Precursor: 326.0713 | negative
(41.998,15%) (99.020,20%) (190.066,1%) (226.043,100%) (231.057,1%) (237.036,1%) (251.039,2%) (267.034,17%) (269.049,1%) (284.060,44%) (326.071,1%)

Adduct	[M-H]-
Formula	C17H14ClN3O2
Diagnostic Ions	41.998 = cyanate
Smiles	CC(=O)NNC(=O)c1[nH]c2ccc(Cl)cc2c1-c1ccccc1
Instrument	Orbitrap ID-X
Collision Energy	NCE 45
